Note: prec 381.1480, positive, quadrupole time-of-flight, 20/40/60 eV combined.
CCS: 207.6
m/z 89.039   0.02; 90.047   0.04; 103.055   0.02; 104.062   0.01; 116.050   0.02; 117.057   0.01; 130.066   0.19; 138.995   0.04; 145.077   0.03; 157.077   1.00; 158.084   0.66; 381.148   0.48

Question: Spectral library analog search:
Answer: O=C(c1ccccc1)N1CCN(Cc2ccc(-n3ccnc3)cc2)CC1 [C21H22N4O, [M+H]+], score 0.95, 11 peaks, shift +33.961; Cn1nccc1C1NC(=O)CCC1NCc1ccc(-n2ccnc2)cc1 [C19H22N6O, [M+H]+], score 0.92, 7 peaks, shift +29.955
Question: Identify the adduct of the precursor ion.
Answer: [M+H]+
Question: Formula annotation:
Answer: C21H21ClN4O
Question: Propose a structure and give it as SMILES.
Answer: C1CN(Cc2ccc(-n3ccnc3)cc2)CCN1C(=O)c1ccc(Cl)cc1
